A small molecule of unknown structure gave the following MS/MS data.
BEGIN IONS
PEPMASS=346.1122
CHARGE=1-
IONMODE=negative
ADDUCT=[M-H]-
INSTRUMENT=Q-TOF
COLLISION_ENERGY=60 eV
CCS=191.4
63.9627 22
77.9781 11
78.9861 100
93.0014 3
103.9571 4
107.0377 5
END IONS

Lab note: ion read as [M-H]-, so M = 346.1122 + 1.0073 = 347.1195 Da.
Formula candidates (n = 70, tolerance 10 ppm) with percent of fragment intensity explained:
C18H21NO4S +1.0 ppm, 100%
C15H22FNO5S -2.3 ppm, 100%
C12H22N5O3PS +4.0 ppm, 100%
Rather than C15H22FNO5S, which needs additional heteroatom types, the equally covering C18H21NO4S is selected (+1.0 ppm, RDBE 9).
Fragment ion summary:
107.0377 C6H5NO-, loss of C12H15O3S
103.9571 C2O3S-, loss of C16H20NO
93.0014 C2H5O2S-, loss of C16H15NO2
78.9861 CH3O2S-, loss of C17H17NO2
77.9781 CH2O2S-, loss of C17H18NO2
63.9627 O2S-, loss of C18H20NO2
Putative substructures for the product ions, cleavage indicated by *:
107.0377 *Nc1ccc(O*)cc1
103.9571 *C(=O)CS(*)(=O)=O
Confirmed: c1(C)cccc(Oc2ccc(NC(=O)CS(=O)(=O)CCC)cc2)c1 (C18H21NO4S).
